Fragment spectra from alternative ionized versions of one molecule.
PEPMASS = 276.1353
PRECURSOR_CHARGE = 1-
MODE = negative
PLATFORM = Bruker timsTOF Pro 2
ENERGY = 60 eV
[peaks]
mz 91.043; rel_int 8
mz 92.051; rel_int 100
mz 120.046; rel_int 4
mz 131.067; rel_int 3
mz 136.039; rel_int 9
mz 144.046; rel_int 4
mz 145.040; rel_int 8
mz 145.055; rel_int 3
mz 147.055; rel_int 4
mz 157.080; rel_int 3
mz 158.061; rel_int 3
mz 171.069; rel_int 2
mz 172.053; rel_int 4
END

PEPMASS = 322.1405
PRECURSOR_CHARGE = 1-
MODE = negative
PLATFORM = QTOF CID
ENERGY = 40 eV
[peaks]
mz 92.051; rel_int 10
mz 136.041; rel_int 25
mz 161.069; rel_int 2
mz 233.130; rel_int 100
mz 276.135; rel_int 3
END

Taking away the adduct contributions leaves 277.1426 from 276.1353 as [M-H]-; 277.1423 from 322.1405 as [M+HCOO]-.
formula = C14H19N3O3
fragments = from the [M+HCOO]- precursor, 276.135 C14H18N3O3-; 233.130 C13H17N2O2-; 92.051 C6H6N-
smiles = CC1(C)COCCN1C(=O)c1cccc(NC(N)=O)c1
